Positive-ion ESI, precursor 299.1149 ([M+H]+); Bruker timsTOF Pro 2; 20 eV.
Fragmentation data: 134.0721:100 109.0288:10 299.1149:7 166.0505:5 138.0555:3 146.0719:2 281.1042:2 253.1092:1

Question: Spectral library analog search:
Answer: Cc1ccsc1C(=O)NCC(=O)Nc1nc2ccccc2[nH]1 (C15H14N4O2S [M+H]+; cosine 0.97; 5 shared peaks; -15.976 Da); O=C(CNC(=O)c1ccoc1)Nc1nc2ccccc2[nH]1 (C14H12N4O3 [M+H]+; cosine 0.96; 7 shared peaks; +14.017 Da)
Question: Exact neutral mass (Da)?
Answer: 298.1066
Question: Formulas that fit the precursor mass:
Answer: C7H16ClFN8O2 (+2.5 ppm), C15H14N4O3 (+3.5 ppm), C9H16F2N4O5 (-4.2 ppm), C10H15ClN8O (+6.3 ppm), C9H15N8O2P (+6.9 ppm); 37 CHNOPSFCl formulas within 10 ppm
Question: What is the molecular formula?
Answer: C15H14N4O3
Question: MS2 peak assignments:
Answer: 166.0505 C8H8NO3+; 138.0555 C7H8NO2+; 134.0721 C7H8N3+; 109.0288 C6H5O2+
Question: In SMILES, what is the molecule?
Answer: Cc1occc1C(=O)NCC(=O)Nc1nc2ccccc2[nH]1
Question: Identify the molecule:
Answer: N-(1H-1,3-benzodiazol-2-yl)-2-[(2-methylfuran-3-yl)formamido]acetamide
